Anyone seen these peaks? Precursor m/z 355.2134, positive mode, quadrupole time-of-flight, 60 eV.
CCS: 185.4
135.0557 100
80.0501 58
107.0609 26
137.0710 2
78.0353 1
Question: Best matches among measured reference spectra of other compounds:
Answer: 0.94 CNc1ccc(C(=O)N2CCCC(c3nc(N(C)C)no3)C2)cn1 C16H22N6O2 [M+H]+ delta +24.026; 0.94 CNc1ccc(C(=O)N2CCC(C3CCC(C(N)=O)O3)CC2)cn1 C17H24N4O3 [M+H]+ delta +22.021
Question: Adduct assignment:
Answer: [M+H]+
Question: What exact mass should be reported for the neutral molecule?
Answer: 354.2056
Question: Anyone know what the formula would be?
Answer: C20H26N4O2
Question: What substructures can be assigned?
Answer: amide, methoxy, aniline nitrogen, benzene ring, pyridine
Question: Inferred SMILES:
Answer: CNc1ccc(C(=O)N2CCN(c3ccccc3OC)CCC2C)cn1
Question: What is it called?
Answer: 5-[4-(2-methoxyphenyl)-7-methyl-1,4-diazepane-1-carbonyl]-N-methylpyridin-2-amine
